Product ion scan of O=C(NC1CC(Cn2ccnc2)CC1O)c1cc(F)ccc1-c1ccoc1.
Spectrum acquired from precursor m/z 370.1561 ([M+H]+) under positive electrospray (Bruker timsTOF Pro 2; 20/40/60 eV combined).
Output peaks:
{"data": {"370.1573": [100, "C20H21FN3O3+"],"189.0352": [71, "C11H6FO2+"],"161.0401": [52, "C10H6FO+"],"133.0452": [48, "C9H6F+"],"302.1190": [9, "C17H17FNO3+"],"69.0453": [7, "C3H5N2+"],"97.0651": [3, "C6H9O+"],"96.0812": [3, "C6H10N+"]}}
Ion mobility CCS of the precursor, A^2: 189.3
